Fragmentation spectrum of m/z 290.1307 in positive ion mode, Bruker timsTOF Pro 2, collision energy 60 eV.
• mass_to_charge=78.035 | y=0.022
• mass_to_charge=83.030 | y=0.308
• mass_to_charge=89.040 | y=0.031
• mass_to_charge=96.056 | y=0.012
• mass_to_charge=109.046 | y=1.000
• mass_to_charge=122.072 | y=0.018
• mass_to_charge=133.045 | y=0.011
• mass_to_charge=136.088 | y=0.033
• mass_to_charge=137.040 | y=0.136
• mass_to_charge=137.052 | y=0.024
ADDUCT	[M+H]+
CANDIDATE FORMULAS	C7H18ClF2N7O (+1.7 ppm), C15H16FN3O2 (+2.7 ppm), C7H21ClFN7S (-6.0 ppm); 25 CHNOPSFCl formulas within 10 ppm
FORMULA	C15H16FN3O2
FRAGMENTS	137.040 C8H6FO+; 109.046 C7H6F+
DIAGNOSTIC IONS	109.046 = fluorobenzyl
GROUPS	ester; benzene ring; aryl fluoride
SMILES	C1CC1n1c(C)nnc1COC(=O)c1ccc(C)c(F)c1
